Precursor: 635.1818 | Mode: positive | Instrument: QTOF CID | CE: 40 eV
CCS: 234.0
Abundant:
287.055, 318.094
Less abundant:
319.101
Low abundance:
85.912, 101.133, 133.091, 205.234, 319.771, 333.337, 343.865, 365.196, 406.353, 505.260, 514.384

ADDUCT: [2M+H]+
FORMULA: C12H19N3O3S2
FRAGMENTS: 318.094 C12H20N3O3S2+
SMILES: CNCC1CCCN1C(=O)c1cc(S(N)(=O)=O)c(C)s1
